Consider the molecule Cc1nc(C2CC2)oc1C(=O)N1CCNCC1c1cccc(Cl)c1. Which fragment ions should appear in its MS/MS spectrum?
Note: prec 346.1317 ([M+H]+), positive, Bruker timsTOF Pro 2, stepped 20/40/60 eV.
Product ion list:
Large (>30%): 94.065 [C6H8N+]; 122.060 [C7H8NO+]; 193.098 [C10H13N2O2+]. Medium (5-30%): 150.055 [C8H8NO2+]; 329.106 [C18H18ClN2O2+]; 346.132 [C18H21ClN3O2+]. Small (<5%): 124.076 [C7H10NO+]; 223.063 [C11H12ClN2O+].
CCS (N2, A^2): 190.1
